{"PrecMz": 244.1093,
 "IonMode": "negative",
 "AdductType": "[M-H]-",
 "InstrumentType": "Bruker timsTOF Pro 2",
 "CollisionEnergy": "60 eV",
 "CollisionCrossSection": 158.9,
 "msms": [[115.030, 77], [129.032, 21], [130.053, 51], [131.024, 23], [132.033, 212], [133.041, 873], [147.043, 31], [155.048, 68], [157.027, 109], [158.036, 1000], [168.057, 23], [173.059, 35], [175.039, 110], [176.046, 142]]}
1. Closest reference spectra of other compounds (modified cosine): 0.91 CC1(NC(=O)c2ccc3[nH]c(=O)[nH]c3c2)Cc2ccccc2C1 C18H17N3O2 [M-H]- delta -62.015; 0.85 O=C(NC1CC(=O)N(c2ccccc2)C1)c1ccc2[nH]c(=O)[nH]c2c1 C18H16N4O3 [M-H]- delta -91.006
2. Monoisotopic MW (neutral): 245.1164
3. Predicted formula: C13H15N3O2
4. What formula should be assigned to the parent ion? C13H14N3O2-
5. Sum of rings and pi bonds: 8
6. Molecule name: 1-cyclopentyl-2-oxo-2,3-dihydro-1H-1,3-benzodiazole-5-carboxamide
7. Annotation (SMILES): c12cc(C(N)=O)ccc1n(C1CCCC1)c(=O)[nH]2
